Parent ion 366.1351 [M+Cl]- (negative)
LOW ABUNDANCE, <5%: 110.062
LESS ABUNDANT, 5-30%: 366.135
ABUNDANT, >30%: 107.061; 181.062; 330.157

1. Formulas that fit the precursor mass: C15H29Cl2F2N (+3.6 ppm), C16H21N5O3 (+3.8 ppm), C12H27ClFN3O4 (-5.2 ppm), C12H25F3N3O2P (+6.2 ppm); 36 CHNOPSFCl formulas within 10 ppm
2. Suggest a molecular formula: C16H21N5O3
3. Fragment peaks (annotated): 330.157 C16H20N5O3-, 181.062 C8H9N2O3-, 107.061 C6H7N2-
4. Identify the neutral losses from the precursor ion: ClH (hydrogen chloride) to 330.157
5. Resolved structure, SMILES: Cc1ccc(NC(=O)NC(c2nc(C)no2)C2CCOCC2)cn1
6. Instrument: Bruker timsTOF Pro 2
7. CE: 20/40/60 eV combined
8. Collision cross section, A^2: 262.7
